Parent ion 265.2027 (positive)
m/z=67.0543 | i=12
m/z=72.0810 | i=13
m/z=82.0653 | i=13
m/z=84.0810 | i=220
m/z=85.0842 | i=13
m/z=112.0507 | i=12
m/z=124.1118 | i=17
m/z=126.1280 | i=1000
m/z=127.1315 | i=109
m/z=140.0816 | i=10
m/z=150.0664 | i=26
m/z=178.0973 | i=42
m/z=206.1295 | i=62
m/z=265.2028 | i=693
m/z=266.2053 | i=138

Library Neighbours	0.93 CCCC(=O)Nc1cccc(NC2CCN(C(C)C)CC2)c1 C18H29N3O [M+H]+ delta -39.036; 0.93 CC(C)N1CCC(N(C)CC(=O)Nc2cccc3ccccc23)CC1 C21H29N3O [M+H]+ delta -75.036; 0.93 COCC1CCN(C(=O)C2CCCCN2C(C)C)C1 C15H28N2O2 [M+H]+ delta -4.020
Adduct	[M+H]+
Neutral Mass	264.1950
Candidate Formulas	C14H24N4O (+1.6 ppm), C11H25FN4O2 (-2.8 ppm), C12H29N2O2P (-4.7 ppm), C13H29ClN2O (-5.4 ppm); 6 CHNOPSFCl formulas within 10 ppm
Formula	C14H24N4O
Precursor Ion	C14H25N4O+
Fragments	206.1295 C11H16N3O+, 178.0973 C9H12N3O+, 126.1280 C8H16N+, 84.0810 C5H10N+
Name	6-ethoxy-N-[1-(propan-2-yl)piperidin-4-yl]pyrimidin-4-amine
Smiles	CCOc1cc(NC2CCN(C(C)C)CC2)ncn1
Instrument	Bruker timsTOF Pro 2
Collision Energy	20/40/60 eV combined
Ccs	163.0
